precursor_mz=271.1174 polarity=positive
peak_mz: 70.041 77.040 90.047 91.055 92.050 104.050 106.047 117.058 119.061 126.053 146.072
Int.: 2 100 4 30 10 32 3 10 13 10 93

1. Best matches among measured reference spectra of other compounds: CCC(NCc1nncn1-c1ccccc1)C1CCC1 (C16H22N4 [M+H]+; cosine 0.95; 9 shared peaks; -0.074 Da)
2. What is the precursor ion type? [M+H]+
3. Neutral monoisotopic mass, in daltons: 270.1092
4. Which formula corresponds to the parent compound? C12H13F3N4
5. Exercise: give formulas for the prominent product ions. 146.072 C8H8N3+; 126.053 C4H7F3N+; 77.040 C6H5+
6. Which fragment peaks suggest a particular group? 77.040 = phenyl
7. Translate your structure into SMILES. FC(F)(F)CCNCc1nncn1-c1ccccc1
8. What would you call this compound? [(4-phenyl-4H-1,2,4-triazol-3-yl)methyl](3,3,3-trifluoropropyl)amine
9. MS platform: Bruker timsTOF Pro 2
10. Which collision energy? 60 eV
11. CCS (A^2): 155.8
